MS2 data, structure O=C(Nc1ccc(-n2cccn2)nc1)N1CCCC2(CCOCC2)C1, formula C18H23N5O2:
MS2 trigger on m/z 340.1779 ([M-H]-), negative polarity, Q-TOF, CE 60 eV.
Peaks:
65.997,5 (C3NO-) | 78.034,14 (C5H4N-) | 89.015,9 (C5HN2-) | 90.033,5 | 118.018,16 | 118.047,6 | 130.039,4 (C7H4N3-) | 134.036,4 (C6H4N3O-) | 144.022,7 | 156.034,11 | 157.042,12 (C9H5N2O-) | 158.036,100 | 184.039,4 | 185.046,41 (C9H5N4O-)
